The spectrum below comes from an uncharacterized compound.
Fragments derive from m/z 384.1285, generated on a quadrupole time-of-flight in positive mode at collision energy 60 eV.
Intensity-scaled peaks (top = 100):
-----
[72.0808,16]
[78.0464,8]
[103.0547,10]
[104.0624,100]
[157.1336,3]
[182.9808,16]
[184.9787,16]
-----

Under [M+H]+, neutral M equals 384.1285 - 1.0073 = 383.1212 Da.
Elemental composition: C17H26BrN3O2, +1.0 ppm, RDBE 6.
Main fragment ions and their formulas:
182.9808 C8H8Br+, loss of C9H19N3O2
157.1336 C8H17N2O+, loss of C9H10BrNO
104.0624 C8H8+, loss of C9H19BrN3O2
103.0547 C8H7+, loss of C9H20BrN3O2
78.0464 C6H6+, loss of C11H21BrN3O2
72.0808 C4H10N+, loss of C13H17BrN2O2
Here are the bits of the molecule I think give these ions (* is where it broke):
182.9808 *C(C)c1ccc(Br)cc1
157.1336 *CN(CC)CC(=O)NC(C)C
104.0624 *c1ccc(C(*)C)cc1
103.0547 *c1ccc(C(*)C)cc1
Conclusion: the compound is CCN(CC(=O)NC(C)C)CC(=O)NC(C)c1ccc(Br)cc1, formula C17H26BrN3O2.
